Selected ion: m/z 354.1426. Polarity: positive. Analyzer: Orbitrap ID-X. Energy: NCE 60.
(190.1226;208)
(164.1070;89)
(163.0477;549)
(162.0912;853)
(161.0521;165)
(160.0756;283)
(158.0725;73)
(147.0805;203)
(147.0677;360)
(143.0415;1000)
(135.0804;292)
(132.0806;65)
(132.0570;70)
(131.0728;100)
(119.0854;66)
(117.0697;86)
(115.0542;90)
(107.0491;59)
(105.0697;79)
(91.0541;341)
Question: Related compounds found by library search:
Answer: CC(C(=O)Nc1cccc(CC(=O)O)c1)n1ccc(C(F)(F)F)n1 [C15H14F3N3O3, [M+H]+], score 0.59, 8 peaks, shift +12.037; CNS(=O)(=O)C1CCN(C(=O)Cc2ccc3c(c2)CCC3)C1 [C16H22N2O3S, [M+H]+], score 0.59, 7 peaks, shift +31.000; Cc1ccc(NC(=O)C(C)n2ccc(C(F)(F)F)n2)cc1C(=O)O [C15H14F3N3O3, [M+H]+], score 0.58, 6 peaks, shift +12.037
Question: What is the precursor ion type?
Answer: [M+H]+
Question: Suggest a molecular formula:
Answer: C17H18F3N3O2
Question: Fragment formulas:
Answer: 190.1226 C12H16NO+; 163.0477 C6H6F3N2+; 162.0912 C10H12NO+; 160.0756 C10H10NO+; 147.0677 C9H9NO+; 143.0415 C6H5F2N2+; 135.0804 C9H11O+; 91.0541 C7H7+
Question: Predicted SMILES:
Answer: COc1cccc2c1CN(C(=O)C(C)n1ccc(C(F)(F)F)n1)CC2
